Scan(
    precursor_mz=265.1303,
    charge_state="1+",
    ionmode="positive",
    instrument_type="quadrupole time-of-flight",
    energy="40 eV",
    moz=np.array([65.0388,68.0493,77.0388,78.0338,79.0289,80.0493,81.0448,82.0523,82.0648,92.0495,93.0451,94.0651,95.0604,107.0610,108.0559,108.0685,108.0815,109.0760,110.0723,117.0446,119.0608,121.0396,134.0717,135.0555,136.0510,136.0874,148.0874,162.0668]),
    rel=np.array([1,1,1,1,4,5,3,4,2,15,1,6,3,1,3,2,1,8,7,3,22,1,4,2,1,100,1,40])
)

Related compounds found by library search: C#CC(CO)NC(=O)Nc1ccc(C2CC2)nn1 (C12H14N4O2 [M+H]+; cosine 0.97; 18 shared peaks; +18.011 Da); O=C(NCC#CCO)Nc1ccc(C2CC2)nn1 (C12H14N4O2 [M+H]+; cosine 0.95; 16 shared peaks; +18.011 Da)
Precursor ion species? [M+H]+
Possible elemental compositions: C12H16N4O3 (+3.0 ppm), C10H18F2N4S (+3.8 ppm), C7H17ClN8O (+6.2 ppm); 13 CHNOPSFCl formulas within 10 ppm
Anyone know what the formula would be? C12H16N4O3
Identify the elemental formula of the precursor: C12H17N4O3+
What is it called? 1-(6-cyclopropylpyridazin-3-yl)-3-[(1,3-dioxolan-4-yl)methyl]urea
Translate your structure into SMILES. O=C(NCC1COCO1)Nc1ccc(C2CC2)nn1
